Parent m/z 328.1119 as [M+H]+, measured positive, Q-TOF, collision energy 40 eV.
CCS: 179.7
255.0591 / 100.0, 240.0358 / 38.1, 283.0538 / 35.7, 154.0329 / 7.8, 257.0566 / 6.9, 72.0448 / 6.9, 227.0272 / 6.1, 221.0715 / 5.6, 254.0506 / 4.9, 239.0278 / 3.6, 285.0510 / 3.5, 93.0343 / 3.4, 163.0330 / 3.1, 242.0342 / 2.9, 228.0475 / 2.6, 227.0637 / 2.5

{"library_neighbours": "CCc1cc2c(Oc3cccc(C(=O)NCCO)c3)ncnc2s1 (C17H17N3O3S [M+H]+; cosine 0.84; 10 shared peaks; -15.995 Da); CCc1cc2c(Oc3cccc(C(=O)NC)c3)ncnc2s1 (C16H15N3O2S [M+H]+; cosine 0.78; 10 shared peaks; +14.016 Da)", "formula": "C17H17N3O2S", "precursor_ion": "C17H18N3O2S+", "neutral_losses": "C2H7N (dimethylamine or ethylamine) to 283.0538", "smiles": "c12cc(CC)sc1ncnc2Oc1cccc(C(=O)N(C)C)c1"}
